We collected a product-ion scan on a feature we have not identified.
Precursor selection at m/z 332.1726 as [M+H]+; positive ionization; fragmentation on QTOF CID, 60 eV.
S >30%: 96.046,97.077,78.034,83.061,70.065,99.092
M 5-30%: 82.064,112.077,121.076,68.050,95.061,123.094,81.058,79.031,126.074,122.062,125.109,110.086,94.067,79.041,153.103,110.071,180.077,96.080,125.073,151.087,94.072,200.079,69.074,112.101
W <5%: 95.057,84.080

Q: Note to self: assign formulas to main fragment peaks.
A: 97.077 C5H9N2+; 96.046 C5H6NO+; 78.034 C5H4N+
Q: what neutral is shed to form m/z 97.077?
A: C11H13N3O3
Q: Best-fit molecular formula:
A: C16H21N5O3
Q: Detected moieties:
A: amide, tertiary amine, pyridine, piperazine
Q: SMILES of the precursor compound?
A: Cc1nc(CN2CCN(C(=O)C(C)Oc3cccnc3)CC2)no1
